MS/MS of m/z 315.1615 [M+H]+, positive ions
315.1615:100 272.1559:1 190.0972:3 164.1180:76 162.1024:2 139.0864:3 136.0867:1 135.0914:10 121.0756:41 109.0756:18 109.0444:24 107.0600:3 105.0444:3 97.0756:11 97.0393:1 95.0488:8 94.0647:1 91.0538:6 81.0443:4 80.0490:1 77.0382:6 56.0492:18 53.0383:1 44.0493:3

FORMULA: C17H19FN4O
FRAGMENTS: 164.1180 C9H14N3+; 135.0914 C8H11N2+; 121.0756 C7H9N2+; 109.0756 C6H9N2+; 109.0444 C7H6F+; 97.0756 C5H9N2+; 91.0538 C7H7+; 56.0492 C3H6N+
GROUPS: urea; benzene ring; pyrazole; aryl fluoride
SMILES: O=C(NCc1ccc(F)cc1)N1CCn2nc(C3CC3)cc2C1
INSTRUMENT: Orbitrap ID-X
COLLISION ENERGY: merged NCE 20/30/45/60
